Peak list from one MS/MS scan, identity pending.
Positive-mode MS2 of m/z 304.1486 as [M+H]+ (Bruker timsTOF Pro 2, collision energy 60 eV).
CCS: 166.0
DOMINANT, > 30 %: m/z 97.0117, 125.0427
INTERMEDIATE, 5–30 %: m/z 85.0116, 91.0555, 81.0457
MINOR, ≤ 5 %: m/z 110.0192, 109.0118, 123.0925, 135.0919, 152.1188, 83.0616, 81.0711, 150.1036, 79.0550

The [M+H]+ assignment implies a neutral mass of 304.1486 - 1.0073 = 303.1413 Da.
Against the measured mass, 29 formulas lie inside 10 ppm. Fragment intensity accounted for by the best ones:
C16H21N3OS +2.6 ppm, 100%
C9H18FN9S +7.7 ppm, 100%
C13H25N3OS2 -8.5 ppm, 100%
Tie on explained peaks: C16H21N3OS vs C9H18FN9S. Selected C16H21N3OS at +2.6 ppm, RDBE 8.
Peak-by-peak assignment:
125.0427 C7H9S+, loss of C9H13N3O
110.0192 C6H6S+, loss of C10H16N3O
109.0118 C6H5S+, loss of C10H17N3O
85.0116 C4H5S+, loss of C12H17N3O
81.0457 C4H5N2+, loss of C12H17NOS
Substructures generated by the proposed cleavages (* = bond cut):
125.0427 *C(C)(C)c1cccs1
85.0116 *c1cccs1
81.0457 *C(*)c1ccn[nH]1
The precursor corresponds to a C16H21N3OS species with structure CC(C)(C(=O)N1CCCC(c2ccn[nH]2)C1)c1cccs1.
